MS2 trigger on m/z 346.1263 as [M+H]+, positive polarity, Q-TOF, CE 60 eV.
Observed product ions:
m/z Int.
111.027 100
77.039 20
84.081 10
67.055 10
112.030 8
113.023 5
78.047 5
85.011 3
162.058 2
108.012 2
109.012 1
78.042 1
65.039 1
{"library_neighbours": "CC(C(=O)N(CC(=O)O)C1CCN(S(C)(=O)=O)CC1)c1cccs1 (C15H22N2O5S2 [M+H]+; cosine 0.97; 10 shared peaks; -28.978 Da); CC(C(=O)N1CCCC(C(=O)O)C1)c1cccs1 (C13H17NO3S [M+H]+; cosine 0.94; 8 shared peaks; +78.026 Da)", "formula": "C14H23N3O3S2", "groups": "sulfonamide, urea, piperidine, thiophene", "smiles": "s1cccc1C(C)N(C)C(=O)NC1CCN(S(C)(=O)=O)CC1", "name": "1-(1-methanesulfonylpiperidin-4-yl)-3-methyl-3-[1-(thiophen-2-yl)ethyl]urea"}
